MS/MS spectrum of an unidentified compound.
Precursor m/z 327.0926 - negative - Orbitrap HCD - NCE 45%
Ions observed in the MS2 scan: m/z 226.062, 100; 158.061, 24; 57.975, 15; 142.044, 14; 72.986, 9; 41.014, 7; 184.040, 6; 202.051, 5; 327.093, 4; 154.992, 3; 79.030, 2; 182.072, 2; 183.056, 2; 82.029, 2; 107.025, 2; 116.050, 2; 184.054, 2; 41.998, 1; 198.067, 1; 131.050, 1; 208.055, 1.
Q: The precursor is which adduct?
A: [M-H]-
Q: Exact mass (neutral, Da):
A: 328.0994
Q: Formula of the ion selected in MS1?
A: C16H15N4O2S-
Q: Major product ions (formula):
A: 184.040 C11H6NO2-, 158.061 C10H8NO-, 142.044 C5H8N3S-
Q: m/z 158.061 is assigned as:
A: C10H8NO-
Q: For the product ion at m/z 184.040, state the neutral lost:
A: C5H9N3S
Q: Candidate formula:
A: C16H16N4O2S
Q: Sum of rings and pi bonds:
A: 11
Q: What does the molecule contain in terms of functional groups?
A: amide; benzene ring
Q: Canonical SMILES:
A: Cc1onc(-c2ccccc2)c1C(=O)Nc1nnc(C(C)C)s1
Q: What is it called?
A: 5-methyl-3-phenyl-N-[5-(propan-2-yl)-1,3,4-thiadiazol-2-yl]-1,2-oxazole-4-carboxamide
